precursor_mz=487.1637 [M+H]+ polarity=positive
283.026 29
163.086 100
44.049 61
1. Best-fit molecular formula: C26H23ClN6O2
2. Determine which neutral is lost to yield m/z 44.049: C24H18ClN5O2
3. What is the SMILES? O=C(Nc1ccc(C2=NCCN2)cc1)c1ccc(C(=O)Nc2ccc(C3=NCCN3)cc2)c(Cl)c1
4. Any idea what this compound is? Wander
5. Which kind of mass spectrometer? Orbitrap ID-X
6. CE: NCE 60%
